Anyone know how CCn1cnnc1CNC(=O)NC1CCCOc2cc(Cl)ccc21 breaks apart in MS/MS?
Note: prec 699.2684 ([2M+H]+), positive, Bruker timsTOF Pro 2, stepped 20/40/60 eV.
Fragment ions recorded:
m/z	интенсивность (%)	отнесение
98.0731	2	C4H8N3+
110.0699	3	C5H8N3+
127.0979	89	C5H11N4+
153.0771	41	C6H9N4O+
170.1047	64	C6H12N5O+
350.1377	100	C16H21ClN5O2+
